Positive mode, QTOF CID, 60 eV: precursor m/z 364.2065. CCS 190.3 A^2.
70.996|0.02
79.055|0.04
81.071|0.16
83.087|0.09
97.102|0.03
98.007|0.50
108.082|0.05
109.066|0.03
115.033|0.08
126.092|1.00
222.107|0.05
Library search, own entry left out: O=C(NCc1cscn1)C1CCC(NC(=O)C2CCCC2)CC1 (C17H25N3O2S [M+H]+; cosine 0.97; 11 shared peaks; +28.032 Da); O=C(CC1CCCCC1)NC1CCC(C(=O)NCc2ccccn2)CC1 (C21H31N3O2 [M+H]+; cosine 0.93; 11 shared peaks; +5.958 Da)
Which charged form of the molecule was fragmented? [M+H]+
Formulas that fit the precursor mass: C13H28F3N3O5 (+3.1 ppm), C19H29N3O2S (+3.2 ppm), C17H31FNO4P (+4.8 ppm), C19H26FN3O3 (+9.4 ppm), C17H28F3N3S (+10.0 ppm); 40 CHNOPSFCl formulas within 10 ppm
Best-fit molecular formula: C19H29N3O2S
Product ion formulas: 126.092 C7H12NO+, 115.033 C4H7N2S+, 98.007 C4H4NS+, 83.087 C6H11+, 81.071 C6H9+
Molecular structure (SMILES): O=C(CC1CCCCC1)NC1CCC(C(=O)NCc2cscn2)CC1
